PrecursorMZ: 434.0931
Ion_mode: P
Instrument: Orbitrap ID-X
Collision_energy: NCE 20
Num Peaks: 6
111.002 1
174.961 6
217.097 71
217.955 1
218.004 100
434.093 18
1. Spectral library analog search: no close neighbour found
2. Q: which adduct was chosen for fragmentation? [M+H]+
3. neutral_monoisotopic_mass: 433.0863
4. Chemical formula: C20H20ClN3O4S
5. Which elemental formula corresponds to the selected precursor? C20H21ClN3O4S+
6. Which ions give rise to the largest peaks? 218.004 C8H9ClNO2S+, 217.097 C12H13N2O2+, 174.961 C6H4ClO2S+
7. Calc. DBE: 12
8. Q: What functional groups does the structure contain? sulfonamide, benzene ring, aryl chloride
9. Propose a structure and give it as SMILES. c1cc(OCCNS(=O)(=O)c2ccccc2Cl)nnc1-c1ccc(OCC)cc1
